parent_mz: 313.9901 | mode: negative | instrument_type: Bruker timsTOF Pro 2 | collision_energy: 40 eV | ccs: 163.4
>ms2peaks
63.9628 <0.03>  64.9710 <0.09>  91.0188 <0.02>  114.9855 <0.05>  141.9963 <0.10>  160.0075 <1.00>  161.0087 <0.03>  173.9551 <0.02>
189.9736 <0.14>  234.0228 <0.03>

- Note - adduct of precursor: [M-H]-
- Which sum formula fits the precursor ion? C12H9ClNO5S-
- Which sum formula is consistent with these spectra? C12H10ClNO5S
- What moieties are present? carboxylic acid; sulfonamide; benzene ring; furan; aryl chloride
- Structure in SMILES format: O=C(O)c1ccc(Cl)c(S(=O)(=O)NCc2ccco2)c1
- Which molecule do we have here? 4-chloro-3-{[(furan-2-yl)methyl]sulfamoyl}benzoic acid
